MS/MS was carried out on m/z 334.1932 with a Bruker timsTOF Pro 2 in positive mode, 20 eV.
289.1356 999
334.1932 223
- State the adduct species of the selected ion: [M+H]+
- Anyone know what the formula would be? C18H24FN3O2
- What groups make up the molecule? amide, tertiary amine, benzene ring, indole, aryl fluoride
- Tentative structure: CN(C)CCN(CC1CCCO1)C(=O)c1cc2c(F)cccc2[nH]1
